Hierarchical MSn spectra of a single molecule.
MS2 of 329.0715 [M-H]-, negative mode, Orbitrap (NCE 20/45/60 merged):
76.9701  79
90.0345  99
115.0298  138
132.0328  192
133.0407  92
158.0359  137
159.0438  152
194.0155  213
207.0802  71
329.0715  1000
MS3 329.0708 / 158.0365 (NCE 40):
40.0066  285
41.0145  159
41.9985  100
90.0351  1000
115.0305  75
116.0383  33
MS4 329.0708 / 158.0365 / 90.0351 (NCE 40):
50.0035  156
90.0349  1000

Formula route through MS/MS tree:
C15H13N4O3S-, minus C7H9NO2S gives C8H4N3O-, minus C2N2O gives C6H4N-
FORMULA	C15H14N4O3S
SMILES	CS(=O)(=O)Nc1ccc(-c2nc(Cc3cccnc3)no2)cc1
